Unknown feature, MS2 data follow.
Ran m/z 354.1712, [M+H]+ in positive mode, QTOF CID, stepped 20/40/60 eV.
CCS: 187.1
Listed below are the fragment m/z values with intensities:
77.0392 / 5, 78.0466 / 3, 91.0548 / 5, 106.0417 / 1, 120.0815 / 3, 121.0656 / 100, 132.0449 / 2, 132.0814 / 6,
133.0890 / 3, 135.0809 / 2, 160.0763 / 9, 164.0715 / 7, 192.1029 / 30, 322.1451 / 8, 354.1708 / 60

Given [M+H]+, one obtains M = 354.1712 - 1.0073 = 353.1639 Da.
Tolerance 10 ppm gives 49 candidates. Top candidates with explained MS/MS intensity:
C14H23N7O2S +1.5 ppm, 100%
C21H23NO4 +3.4 ppm, 100%
C16H24ClN5O2 +5.9 ppm, 100%
Tie-break: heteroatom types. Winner C21H23NO4 (+3.4 ppm, RDBE 11); runner-up C14H23N7O2S needs more element kinds.
How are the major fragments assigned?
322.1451 C20H20NO3+, loss of methanol (CH4O)
192.1029 C11H14NO2+, loss of C10H10O2
164.0715 C9H10NO2+, loss of C12H14O2
160.0763 C10H10NO+, loss of C11H14O3
132.0814 C9H10N+, loss of C12H14O4
121.0656 C8H9O+, loss of C13H15NO3; methoxybenzyl
91.0548 C7H7+, loss of C14H17NO4; benzyl/tropylium
Assign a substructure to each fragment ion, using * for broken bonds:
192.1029 *N1CCCc2c(C(=O)OC)cccc21
132.0814 *c1cccc2c1CCCN2*
121.0656 *Cc1ccc(OC)cc1
91.0548 *Cc1ccc(*)cc1
Compound: COC(=O)c1cccc2c1CCCN2C(=O)CCc1ccc(OC)cc1; Formula: C21H23NO4
